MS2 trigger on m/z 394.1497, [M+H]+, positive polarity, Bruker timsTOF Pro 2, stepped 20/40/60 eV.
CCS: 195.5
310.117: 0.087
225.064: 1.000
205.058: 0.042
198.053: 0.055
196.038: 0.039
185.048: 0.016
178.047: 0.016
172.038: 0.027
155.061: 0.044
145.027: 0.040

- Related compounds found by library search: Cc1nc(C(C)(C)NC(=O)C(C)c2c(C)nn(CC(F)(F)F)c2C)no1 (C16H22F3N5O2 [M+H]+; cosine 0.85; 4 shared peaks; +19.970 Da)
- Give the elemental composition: C18H18F3N5O2
- Deduced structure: n1(-c2ccc(C(F)(F)F)cc2)cc(CN2CCOCC2c2nc(C)no2)cn1
